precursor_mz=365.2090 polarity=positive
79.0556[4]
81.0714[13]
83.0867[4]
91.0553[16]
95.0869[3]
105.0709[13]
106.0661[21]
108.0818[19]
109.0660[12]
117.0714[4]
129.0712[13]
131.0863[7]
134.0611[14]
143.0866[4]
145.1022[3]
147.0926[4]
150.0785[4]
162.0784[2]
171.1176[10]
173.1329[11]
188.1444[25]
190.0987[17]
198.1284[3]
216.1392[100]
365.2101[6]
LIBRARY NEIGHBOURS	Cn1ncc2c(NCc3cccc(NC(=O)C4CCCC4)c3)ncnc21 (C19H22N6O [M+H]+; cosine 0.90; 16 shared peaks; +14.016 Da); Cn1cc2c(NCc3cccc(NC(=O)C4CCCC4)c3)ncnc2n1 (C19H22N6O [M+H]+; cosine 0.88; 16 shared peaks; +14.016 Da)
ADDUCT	[M+H]+
NEUTRAL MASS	364.2012
FORMULA	C20H24N6O
FRAGMENTS	216.1392 C14H18NO+, 188.1444 C13H18N+, 134.0611 C8H8NO+, 109.0660 C7H9O+, 108.0818 C7H10N+, 106.0661 C7H8N+, 91.0553 C7H7+, 81.0714 C6H9+
SMILES	Cn1ncc2c(NCc3cccc(NC(=O)C4CCCCC4)c3)ncnc21
INSTRUMENT	Bruker timsTOF Pro 2
COLLISION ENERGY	40 eV
CCS	193.7
